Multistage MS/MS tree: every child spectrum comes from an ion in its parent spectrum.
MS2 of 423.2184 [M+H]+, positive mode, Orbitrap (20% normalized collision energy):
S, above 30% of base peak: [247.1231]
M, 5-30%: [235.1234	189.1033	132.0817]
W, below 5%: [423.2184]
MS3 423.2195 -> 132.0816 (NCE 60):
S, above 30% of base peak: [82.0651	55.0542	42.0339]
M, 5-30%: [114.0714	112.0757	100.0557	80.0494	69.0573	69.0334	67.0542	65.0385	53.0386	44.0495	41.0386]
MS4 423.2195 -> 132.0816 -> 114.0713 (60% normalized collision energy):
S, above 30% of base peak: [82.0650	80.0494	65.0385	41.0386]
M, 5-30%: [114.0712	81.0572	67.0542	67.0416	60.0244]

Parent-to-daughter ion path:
C24H28FN4O2+ -(C18H17N3O)-> C6H11FNO+ -(H2O)-> C6H9FN+
Formula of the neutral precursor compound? C24H27FN4O2
Propose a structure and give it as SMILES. O=C(CN1CCC(F)(CO)C1)NCc1cn(Cc2ccccc2)nc1-c1ccccc1
